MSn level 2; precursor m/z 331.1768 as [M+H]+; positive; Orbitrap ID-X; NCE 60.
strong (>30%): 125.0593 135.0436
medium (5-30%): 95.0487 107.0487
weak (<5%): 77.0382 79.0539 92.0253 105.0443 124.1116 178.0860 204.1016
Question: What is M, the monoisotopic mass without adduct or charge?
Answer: 330.1692
Question: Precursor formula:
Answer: C17H23N4O3+
Question: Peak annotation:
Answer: 204.1016 C12H14NO2+, 135.0436 C8H7O2+, 107.0487 C7H7O+, 95.0487 C6H7O+
Question: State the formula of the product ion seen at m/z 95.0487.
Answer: C6H7O+
Question: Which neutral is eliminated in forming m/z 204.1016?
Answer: C5H9N3O
Question: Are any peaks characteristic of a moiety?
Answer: 135.0436 = methylenedioxybenzyl or methoxybenzoyl, 77.0382 = phenyl
Question: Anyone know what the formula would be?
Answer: C17H22N4O3
Question: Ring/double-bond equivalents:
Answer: 9
Question: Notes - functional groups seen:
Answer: amide; methoxy; tertiary amine; benzene ring; piperazine
Question: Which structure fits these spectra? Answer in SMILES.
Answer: COc1cccc(C(=O)N2CCN(C(C)c3nc(C)no3)CC2)c1
